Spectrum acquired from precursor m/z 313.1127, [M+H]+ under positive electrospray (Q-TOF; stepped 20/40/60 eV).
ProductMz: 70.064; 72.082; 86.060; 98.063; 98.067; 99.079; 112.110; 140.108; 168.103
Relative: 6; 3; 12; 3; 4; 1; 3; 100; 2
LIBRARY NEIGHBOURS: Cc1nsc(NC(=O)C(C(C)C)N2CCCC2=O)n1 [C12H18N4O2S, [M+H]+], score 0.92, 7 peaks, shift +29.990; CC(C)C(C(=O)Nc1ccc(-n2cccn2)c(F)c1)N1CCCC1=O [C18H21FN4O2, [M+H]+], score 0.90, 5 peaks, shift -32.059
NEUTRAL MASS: 312.1041
CANDIDATE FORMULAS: C21H13FN2 (-2.7 ppm), C15H18ClFN2O2 (+4.3 ppm), C10H18ClF5N2O (+8.5 ppm); 48 CHNOPSFCl formulas within 10 ppm
FORMULA: C15H18ClFN2O2
FRAGMENTS: 140.108 C8H14NO+; 86.060 C4H8NO+; 70.064 C4H8N+
SMILES: C1CC(=O)N(C(C(=O)Nc2ccc(F)cc2Cl)C(C)C)C1
